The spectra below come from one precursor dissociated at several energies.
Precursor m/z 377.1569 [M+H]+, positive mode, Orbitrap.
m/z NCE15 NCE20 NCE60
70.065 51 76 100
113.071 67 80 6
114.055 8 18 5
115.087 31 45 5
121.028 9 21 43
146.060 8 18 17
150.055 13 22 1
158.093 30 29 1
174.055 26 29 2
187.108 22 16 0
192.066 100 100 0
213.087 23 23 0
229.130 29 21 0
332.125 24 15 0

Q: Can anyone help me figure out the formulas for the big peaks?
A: 213.087 C9H13N2O4+, 187.108 C8H15N2O3+, 158.093 C6H12N3O2+, 150.055 C8H8NO2+, 115.087 C5H11N2O+, 114.055 C5H8NO2+, 113.071 C5H9N2O+, 70.065 C4H8N+
Q: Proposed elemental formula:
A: C16H20N6O5
Q: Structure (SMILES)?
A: NC(=O)NCCCC(NC(=O)CCn1nnc2ccccc2c1=O)C(=O)O
